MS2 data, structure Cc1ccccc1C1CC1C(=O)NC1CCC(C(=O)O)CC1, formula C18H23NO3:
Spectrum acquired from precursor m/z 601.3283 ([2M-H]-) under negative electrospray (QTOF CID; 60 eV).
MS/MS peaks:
Peak m/z	height
125.061	0.03
174.092	0.11
256.172	0.05
300.161	1.00
CCS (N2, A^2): 258.0
